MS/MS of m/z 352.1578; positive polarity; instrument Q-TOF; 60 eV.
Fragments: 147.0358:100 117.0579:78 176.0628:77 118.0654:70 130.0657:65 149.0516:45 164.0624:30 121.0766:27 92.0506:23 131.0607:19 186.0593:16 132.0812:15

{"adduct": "[M+H]+", "formula": "C19H18FN5O", "groups": "lactam; aniline nitrogen; benzene ring; pyridine; pyrimidine; aryl fluoride", "name": "(4S,5R)-4-{[(5-fluoroquinazolin-4-yl)amino]methyl}-1-methyl-5-(pyridin-3-yl)pyrrolidin-2-one", "smiles": "n1cccc(C2C(CNc3ncnc4cccc(F)c34)CC(=O)N2C)c1"}
